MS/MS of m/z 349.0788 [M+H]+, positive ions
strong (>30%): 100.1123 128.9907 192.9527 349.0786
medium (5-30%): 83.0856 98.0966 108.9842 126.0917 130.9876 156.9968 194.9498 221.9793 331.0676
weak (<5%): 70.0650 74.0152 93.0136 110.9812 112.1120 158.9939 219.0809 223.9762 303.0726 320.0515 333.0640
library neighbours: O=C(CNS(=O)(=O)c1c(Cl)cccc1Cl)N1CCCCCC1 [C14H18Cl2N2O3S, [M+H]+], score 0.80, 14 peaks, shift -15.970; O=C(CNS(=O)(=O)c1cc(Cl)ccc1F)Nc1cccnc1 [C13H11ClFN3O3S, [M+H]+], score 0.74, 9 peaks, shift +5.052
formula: C14H18ClFN2O3S
precursor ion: C14H19ClFN2O3S+
rdbe: 6
groups: amide, sulfonamide, benzene ring, aryl fluoride, aryl chloride
smiles: c1(S(=O)(=O)NCC(=O)N2CCCCCC2)ccc(F)c(Cl)c1
name: N-[2-(azepan-1-yl)-2-oxoethyl]-3-chloro-4-fluorobenzene-1-sulfonamide
instrument: Bruker timsTOF Pro 2
collision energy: 20/40/60 eV combined
ccs: 178.1
